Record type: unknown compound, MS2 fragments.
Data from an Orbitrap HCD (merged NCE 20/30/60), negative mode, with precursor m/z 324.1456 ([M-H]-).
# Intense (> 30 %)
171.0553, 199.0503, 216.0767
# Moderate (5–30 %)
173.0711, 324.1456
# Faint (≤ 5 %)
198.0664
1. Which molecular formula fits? C17H19N5O2
2. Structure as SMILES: Cc1n[nH]c(C)c1CNC(=O)CCc1nc(=O)c2ccccc2[nH]1
